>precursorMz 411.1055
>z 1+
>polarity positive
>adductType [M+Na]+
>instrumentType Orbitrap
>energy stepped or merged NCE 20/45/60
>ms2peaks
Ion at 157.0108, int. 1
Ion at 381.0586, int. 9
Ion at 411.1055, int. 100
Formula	C20H20O8
Precursor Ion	C20H20NaO8+
Fragments	381.0586 C18H14NaO8+
Class	Organic oxygen compounds > Organooxygen compounds > Carbonyl compounds
Np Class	Polyketides / Cyclic polyketides
Name	3-O-methylfunicone
Smiles	CC=Cc1occ(C(=O)c2c(OC)cc(OC)cc2C(=O)OC)c(=O)c1OC
Reported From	Talaromyces pinophilus
